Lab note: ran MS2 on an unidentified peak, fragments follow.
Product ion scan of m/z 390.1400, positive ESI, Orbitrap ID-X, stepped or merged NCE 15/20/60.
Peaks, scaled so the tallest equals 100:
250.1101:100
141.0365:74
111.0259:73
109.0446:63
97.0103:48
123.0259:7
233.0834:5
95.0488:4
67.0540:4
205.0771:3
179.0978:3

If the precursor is [M+H]+, then M = 390.1400 - 1.0073 = 389.1327 Da.
Of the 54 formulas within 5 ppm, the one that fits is C18H20FN5O2S (+1.4 ppm, RDBE 11).
Main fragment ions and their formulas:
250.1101 C11H13FN5O+, loss of C7H8OS
233.0834 C11H10FN4O+, loss of C7H11NOS
141.0365 C7H9OS+, loss of C11H12FN5O
123.0259 C7H7S+, loss of C11H14FN5O2
111.0259 C6H7S+, loss of C12H14FN5O2
109.0446 C7H6F+, loss of C11H15N5O2S; fluorobenzyl
97.0103 C5H5S+, loss of C13H16FN5O2
The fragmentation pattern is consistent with c1ccc(C(CCO)NC(=O)Nc2nnn(Cc3ccccc3F)c2C)s1, formula C18H20FN5O2S.
